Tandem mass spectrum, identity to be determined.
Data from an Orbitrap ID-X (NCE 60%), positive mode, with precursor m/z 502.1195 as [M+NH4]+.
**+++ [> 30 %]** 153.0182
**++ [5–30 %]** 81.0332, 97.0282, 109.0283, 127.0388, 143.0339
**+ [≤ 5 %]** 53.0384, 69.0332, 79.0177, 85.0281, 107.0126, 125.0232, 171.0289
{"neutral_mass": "484.0853", "precursor_ion": "C20H24NO14+", "formula": "C20H20O14", "class": "Phenylpropanoids and polyketides / Tannins", "np_class": "Shikimates and Phenylpropanoids; Phenolic acids (C6-C1); Gallotannins", "smiles": "O=C(OCC1OC(OC(=O)c2cc(O)c(O)c(O)c2)C(O)C(O)C1O)c1cc(O)c(O)c(O)c1"}
